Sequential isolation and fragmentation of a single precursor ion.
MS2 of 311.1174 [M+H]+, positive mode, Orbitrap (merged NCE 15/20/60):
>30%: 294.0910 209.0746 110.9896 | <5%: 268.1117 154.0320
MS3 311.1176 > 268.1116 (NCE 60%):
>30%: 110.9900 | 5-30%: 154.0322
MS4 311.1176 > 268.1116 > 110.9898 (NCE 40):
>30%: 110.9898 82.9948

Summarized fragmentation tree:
C13H19N4O3S+ -(CHNO)-> C12H18N3O2S+ -(C7H15N3O)-> C5H3OS+
Formula	C13H18N4O3S
Smiles	NC(=O)NC(=O)CCN1CCN(C(=O)c2ccsc2)CC1
Name	{3-[4-(thiophene-3-carbonyl)piperazin-1-yl]propanoyl}urea
